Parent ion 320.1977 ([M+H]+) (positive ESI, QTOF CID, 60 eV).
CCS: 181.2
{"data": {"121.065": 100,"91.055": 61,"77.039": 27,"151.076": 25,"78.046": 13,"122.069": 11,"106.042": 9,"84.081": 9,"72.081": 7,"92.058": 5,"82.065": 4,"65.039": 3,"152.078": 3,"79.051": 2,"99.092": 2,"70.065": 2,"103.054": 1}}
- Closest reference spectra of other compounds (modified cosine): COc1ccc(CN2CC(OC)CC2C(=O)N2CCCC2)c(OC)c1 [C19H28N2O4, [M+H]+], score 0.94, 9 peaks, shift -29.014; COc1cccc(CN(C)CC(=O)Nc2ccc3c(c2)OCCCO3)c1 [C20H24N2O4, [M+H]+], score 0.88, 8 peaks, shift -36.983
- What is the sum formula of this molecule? C17H25N3O3
- Assigned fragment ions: 121.065 C8H9O+, 91.055 C7H7+, 77.039 C6H5+
- Canonical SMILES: C12CCN(CC1)CCN2C(=O)NCc1ccc(OC)cc1OC
- Compound: N-[(2,4-dimethoxyphenyl)methyl]-1,4-diazabicyclo[3.2.2]nonane-4-carboxamide
